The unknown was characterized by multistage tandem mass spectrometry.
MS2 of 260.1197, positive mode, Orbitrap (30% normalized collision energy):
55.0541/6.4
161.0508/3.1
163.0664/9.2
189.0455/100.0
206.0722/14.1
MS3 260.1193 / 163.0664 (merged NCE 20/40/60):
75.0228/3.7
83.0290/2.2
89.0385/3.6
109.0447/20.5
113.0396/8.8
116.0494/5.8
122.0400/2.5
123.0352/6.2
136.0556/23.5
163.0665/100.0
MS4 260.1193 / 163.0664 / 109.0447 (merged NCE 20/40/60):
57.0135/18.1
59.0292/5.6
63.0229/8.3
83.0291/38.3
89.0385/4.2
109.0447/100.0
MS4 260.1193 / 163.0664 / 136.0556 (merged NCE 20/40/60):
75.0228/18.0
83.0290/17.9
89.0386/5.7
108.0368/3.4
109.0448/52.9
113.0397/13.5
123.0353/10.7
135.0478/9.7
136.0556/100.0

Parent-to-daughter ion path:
C14H15FN3O+, minus C5H7NO gives C9H8FN2+, minus C2H2N2 gives C7H6F+
C14H15FN3O+, minus C5H7NO gives C9H8FN2+, minus CHN gives C8H7FN+
1. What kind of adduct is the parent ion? [M+H]+
2. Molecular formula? C14H14FN3O
3. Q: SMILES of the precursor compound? O=C(NCC1CC1)c1cc(-c2ccn[nH]2)ccc1F
